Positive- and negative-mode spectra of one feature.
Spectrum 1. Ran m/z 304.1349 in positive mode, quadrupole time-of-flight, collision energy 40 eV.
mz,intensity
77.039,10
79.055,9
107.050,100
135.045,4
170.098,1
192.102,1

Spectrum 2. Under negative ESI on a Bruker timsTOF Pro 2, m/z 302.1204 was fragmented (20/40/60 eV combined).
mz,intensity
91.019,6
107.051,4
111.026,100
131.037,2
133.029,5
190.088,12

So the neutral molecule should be 303.1276 from 304.1349 as [M+H]+; 303.1277 from 302.1204 as [M-H]-.
- From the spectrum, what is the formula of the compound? C17H18FNO3
- Assign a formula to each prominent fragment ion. from the [M-H]- precursor, 190.088 C11H12NO2-, 133.029 C8H5O2-, 111.026 C6H4FO-, 91.019 C6H3O-
- SMILES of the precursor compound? C(NC(=O)Cc1ccccc1O)C(C)Oc1ccccc1F
